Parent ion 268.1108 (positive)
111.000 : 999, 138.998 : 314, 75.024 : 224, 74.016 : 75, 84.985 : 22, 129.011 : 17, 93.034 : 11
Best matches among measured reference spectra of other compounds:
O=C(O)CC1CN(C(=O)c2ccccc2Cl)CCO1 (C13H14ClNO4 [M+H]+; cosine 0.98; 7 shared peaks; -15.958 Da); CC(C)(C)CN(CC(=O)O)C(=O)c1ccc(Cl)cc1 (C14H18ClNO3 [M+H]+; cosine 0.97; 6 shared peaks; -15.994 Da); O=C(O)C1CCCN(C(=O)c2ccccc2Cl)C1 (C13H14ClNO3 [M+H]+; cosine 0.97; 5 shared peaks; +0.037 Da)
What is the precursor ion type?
[M+H]+
Q: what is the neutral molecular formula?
C14H18ClNO2
Can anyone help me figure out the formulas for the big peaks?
111.000 C6H4Cl+, 75.024 C6H3+, 74.016 C6H2+
Give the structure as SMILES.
CC(C)OC1CC(NC(=O)c2ccccc2Cl)C1
Instrument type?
Bruker timsTOF Pro 2
Which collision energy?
60 eV
